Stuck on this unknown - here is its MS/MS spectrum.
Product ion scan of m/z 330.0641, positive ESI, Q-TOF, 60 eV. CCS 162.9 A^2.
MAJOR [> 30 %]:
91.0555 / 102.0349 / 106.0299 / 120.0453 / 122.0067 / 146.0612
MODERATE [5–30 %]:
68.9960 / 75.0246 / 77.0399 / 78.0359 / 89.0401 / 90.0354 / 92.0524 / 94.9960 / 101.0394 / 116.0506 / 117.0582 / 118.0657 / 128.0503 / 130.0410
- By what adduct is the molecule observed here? [M+H]+
- So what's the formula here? C12H10F3N5OS
- What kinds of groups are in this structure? nitrile; thioether; benzene ring; trifluoromethyl
- Structure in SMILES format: N#Cc1ccccc1OCCSc1nnnn1CC(F)(F)F
